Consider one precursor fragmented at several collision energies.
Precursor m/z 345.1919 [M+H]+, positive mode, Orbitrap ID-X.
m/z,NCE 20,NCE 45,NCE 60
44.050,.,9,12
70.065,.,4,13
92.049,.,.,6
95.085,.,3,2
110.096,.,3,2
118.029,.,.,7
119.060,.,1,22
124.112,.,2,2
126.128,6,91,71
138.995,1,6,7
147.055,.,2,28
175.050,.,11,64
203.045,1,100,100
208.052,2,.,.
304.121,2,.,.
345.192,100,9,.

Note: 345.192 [C18H25N4O3+] is the top peak at low CE, replaced by 203.045 [C10H7N2O3+] once the energy is high.
Q: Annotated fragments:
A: 203.045 C10H7N2O3+, 175.050 C9H7N2O2+, 147.055 C8H7N2O+, 126.128 C8H16N+, 119.060 C7H7N2+, 70.065 C4H8N+, 44.050 C2H6N+
Q: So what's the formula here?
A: C18H24N4O3
Q: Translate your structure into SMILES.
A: CN1CCC(CCNC(=O)c2ccc3c(c2)NC(=O)CNC3=O)CC1
